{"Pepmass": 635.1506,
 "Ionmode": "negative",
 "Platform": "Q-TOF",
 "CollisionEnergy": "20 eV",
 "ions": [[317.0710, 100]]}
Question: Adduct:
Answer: [2M-H]-
Question: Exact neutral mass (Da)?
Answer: 318.0787
Question: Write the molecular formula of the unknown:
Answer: C14H14N4O3S
